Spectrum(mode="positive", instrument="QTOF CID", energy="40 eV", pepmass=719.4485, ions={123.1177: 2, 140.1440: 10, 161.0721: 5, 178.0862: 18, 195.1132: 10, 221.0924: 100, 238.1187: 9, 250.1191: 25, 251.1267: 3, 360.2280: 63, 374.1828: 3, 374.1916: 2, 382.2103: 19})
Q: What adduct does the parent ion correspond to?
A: [2M+H]+
Q: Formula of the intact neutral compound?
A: C20H29N3O3
Q: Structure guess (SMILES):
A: COCC(=O)Nc1cccc(CNC(=O)N2CC3CCCCCCC32)c1
